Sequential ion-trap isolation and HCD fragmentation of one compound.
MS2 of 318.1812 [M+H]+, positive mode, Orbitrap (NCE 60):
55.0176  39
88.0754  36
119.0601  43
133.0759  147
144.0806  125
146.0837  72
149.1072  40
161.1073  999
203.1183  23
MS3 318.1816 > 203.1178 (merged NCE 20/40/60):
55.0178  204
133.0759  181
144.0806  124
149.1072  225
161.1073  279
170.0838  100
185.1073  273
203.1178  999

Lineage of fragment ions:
C17H24N3O3+ -(C5H9NO2)-> C12H15N2O+
Formula	C17H23N3O3
Smiles	CC1(C)Nc2ccccc2N(CCC(=O)N2CCOCC2)C1=O
